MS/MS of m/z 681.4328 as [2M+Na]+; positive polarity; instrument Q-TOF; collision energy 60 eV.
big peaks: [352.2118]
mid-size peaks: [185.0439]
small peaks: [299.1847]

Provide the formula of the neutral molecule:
C18H27N5O
The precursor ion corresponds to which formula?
C36H54N10NaO2+
Putative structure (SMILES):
N#CCCn1ccc(NC(=O)N2CCCC3(CCCCC3)CC2)n1
